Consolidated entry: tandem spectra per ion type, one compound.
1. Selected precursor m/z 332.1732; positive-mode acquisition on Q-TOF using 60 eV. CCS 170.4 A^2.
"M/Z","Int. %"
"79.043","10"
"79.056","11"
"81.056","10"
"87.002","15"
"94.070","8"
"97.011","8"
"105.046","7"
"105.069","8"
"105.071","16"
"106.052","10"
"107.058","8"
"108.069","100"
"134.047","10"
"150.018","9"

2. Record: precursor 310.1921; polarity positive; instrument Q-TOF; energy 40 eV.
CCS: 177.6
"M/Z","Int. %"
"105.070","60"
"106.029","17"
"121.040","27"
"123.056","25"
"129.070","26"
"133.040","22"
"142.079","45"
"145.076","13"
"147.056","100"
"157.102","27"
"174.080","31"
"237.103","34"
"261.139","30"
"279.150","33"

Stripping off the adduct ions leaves 309.1840 from 332.1732 as [M+Na]+; 309.1848 from 310.1921 as [M+H]+.
{"formula": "C19H23N3O", "fragments": "from the [M+H]+ precursor, 279.150 C18H19N2O+; 237.103 C15H13N2O+; 147.056 C8H7N2O+; 142.079 C11H10+; 105.070 C8H9+", "smiles": "c1(C(=O)NC)cccnc1N1CC(c2ccccc2C)CC1C"}
